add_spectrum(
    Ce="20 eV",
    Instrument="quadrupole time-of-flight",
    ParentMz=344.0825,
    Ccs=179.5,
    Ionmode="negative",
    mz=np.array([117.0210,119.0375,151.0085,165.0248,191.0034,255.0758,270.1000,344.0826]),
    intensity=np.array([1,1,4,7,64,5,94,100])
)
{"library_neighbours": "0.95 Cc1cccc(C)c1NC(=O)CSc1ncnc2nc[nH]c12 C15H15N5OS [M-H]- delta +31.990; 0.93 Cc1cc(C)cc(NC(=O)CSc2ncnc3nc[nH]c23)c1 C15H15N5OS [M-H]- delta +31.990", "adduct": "[M-H]-", "formula": "C15H15N5O3S", "rdbe": "11", "name": "N-(3,4-dimethoxyphenyl)-2-(9H-purin-6-ylsulfanyl)acetamide", "smiles": "COc1ccc(NC(=O)CSc2ncnc3[nH]cnc23)cc1OC"}
